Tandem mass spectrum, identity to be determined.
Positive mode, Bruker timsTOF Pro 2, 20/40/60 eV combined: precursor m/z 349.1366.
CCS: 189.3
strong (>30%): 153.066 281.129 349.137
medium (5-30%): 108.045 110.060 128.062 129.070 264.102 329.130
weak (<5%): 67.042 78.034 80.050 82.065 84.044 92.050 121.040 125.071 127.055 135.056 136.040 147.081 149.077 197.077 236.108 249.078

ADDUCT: [M+H]+
NEUTRAL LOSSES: FH (hydrogen fluoride) to 329.130
FORMULA: C18H18F2N2O3
SMILES: Cn1ccc(C(=O)NC2CCCc3cc(OC(F)F)ccc32)cc1=O
NAME: N-[6-(difluoromethoxy)-1,2,3,4-tetrahydronaphthalen-1-yl]-1-methyl-2-oxo-1,2-dihydropyridine-4-carboxamide
